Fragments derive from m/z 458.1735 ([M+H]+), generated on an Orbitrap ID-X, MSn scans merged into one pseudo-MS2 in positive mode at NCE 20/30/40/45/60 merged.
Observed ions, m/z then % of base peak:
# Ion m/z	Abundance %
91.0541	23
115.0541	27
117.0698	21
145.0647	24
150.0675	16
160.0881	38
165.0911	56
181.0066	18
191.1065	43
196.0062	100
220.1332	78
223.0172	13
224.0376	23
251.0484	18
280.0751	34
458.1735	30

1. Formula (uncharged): C23H27N3O5S
2. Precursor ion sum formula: C23H28N3O5S+
3. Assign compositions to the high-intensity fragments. 280.0751 C12H14N3O3S+, 220.1332 C13H18NO2+, 191.1065 C12H15O2+, 165.0911 C10H13O2+, 160.0881 C11H12O+, 145.0647 C10H9O+, 115.0541 C9H7+, 91.0541 C7H7+
4. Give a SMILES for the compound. O(CC)C(=O)c1sc2nc(CN3CCc4cc(OC)c(OC)cc4C3C)[nH]c(=O)c2c1C
